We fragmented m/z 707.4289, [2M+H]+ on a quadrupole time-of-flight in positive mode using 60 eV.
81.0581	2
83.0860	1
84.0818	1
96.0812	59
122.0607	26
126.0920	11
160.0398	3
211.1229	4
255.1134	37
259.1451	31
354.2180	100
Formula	C21H27N3O2
Rdbe	10
Groups	amide, benzene ring, piperidine
Smiles	Cc1ccc(C(=O)Nc2ccc(C(=O)N3CCCC(C)C3)cc2C)n1C
Name	1,5-dimethyl-N-[2-methyl-4-(3-methylpiperidine-1-carbonyl)phenyl]-1H-pyrrole-2-carboxamide
